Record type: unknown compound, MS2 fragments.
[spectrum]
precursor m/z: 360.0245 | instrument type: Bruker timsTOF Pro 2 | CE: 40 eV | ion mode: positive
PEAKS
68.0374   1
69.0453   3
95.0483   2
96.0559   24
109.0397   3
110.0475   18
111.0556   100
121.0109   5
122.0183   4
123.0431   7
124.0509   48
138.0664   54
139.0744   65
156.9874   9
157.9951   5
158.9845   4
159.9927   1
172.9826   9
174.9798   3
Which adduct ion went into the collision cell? [M+H]+. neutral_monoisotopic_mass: 359.0165. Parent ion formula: C13H15ClN3O3S2+. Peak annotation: 138.0664 C6H8N3O+; 124.0509 C5H6N3O+; 111.0556 C5H7N2O+. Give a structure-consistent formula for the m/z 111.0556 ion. C5H7N2O+. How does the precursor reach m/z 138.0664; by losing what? C7H7ClO2S2. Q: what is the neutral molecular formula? C13H14ClN3O3S2. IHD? 8. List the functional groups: methoxy; aniline nitrogen; sulfonamide; thioether; benzene ring; pyrimidine; aryl chloride. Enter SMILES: COc1cnc(N(C)S(=O)(=O)c2ccc(SC)c(Cl)c2)nc1.
